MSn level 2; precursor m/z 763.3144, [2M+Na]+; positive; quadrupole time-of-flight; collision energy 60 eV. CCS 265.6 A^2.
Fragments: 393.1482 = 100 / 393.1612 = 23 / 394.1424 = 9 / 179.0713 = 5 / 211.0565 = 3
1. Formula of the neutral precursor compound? C17H21F3N4O2
2. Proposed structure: Cc1nc2cc(O)nn2c(C)c1CCC(=O)N1CCC(C(F)(F)F)CC1
3. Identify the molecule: 3-{2-hydroxy-5,7-dimethylpyrazolo[1,5-a]pyrimidin-6-yl}-1-[4-(trifluoromethyl)piperidin-1-yl]propan-1-one
